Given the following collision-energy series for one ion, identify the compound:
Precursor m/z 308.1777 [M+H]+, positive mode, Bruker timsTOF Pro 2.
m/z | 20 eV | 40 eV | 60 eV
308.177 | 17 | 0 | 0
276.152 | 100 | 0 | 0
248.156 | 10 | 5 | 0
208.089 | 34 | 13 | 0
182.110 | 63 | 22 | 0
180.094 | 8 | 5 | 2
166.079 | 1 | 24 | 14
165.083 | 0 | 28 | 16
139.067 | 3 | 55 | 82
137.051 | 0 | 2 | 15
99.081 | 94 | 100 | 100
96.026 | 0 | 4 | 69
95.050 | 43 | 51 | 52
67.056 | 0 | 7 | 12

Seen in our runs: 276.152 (C15H19FN3O+) tops the low-energy scan, 99.081 (C6H11O+) tops the high-energy scan.
What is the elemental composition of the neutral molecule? C16H22FN3O2. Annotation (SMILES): c1ccc(N2CCN(C(=O)C3(OC)CCCC3)CC2)nc1F.
